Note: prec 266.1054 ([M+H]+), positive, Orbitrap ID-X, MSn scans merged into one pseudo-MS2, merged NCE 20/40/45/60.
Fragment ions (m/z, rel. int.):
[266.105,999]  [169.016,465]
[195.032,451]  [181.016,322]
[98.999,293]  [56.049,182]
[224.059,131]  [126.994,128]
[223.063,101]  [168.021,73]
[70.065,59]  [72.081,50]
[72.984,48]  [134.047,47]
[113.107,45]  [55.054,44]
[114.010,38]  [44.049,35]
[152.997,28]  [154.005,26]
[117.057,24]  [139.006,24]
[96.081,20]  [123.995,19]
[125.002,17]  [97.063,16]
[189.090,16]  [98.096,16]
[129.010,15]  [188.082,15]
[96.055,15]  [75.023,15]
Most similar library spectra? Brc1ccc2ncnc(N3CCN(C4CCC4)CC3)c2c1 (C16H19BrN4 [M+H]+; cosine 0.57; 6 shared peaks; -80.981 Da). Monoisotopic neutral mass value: 265.0982. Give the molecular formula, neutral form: C13H16ClN3O. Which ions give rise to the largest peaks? 224.059 C10H11ClN3O+; 195.032 C9H8ClN2O+; 181.016 C8H6ClN2O+; 169.016 C7H6ClN2O+; 56.049 C3H6N+. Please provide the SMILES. CC1CCN(c2nc3cc(Cl)ccc3o2)CCN1.
